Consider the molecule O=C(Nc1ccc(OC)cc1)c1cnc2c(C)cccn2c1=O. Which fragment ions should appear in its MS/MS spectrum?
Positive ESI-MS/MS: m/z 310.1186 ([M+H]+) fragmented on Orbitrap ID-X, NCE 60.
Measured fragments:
65.0383|3 "C5H5+"
92.0491|3 "C6H6N+"
110.0596|100 "C6H8NO+"
119.0600|3 "C7H7N2+"
122.0596|2 "C7H8NO+"
137.0706|18
192.0652|5
205.0606|5
